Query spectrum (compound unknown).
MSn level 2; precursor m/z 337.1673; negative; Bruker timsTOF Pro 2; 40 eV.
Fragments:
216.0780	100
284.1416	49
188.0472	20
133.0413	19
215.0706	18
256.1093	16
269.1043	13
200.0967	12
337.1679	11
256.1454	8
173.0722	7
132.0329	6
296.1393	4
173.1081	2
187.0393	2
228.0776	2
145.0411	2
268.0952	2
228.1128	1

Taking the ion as [M-H]-, the neutral mass is 337.1673 + 1.0073 = 338.1746 Da.
Accurate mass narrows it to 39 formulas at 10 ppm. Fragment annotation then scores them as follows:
C19H22N4O2 +0.9 ppm, 100%
C14H23ClN8 +3.4 ppm, 100%
C17H27N2O3P -4.0 ppm, 98%
C12H19FN10O +5.4 ppm, 99%
No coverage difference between C19H22N4O2 and C14H23ClN8 was observed; formula = C19H22N4O2 (+0.9 ppm, RDBE 11).
Formulas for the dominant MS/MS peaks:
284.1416 C16H18N3O2-, loss of C3H3N
256.1093 C14H14N3O2-, loss of C5H7N
216.0780 C11H10N3O2-, loss of C8H11N
215.0706 C11H9N3O2-, loss of C8H12N
133.0413 C7H5N2O-, loss of C12H16N2O
Structural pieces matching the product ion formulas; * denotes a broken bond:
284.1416 *N(C(=O)c1ccc2c(c1)[nH]c(=O)n2C1CCCC1)C1CC1
256.1093 *CN(*)C(=O)c1ccc2c(c1)[nH]c(=O)n2C1CCCC1
216.0780 *N(C(=O)c1ccc2c(c1)[nH]c(=O)n2*)C1CC1
215.0706 *N(C(=O)c1ccc2c(c1)[nH]c(=O)n2*)C1CC1
The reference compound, N#CCCN(C(=O)c1ccc2c(c1)[nH]c(=O)n2C1CCCC1)C1CC1, has the formula C19H22N4O2.
